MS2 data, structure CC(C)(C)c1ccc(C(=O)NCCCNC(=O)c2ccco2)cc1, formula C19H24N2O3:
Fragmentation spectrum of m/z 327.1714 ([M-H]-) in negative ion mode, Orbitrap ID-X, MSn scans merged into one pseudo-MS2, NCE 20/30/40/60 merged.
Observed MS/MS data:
major: 41.9982 [CNO-]	327.1714 [C19H23N2O3-] | moderate: 67.0186 [C4H3O-]	259.1449 [C15H19N2O2-] | minor: 44.9980	49.0081 [C4H-]
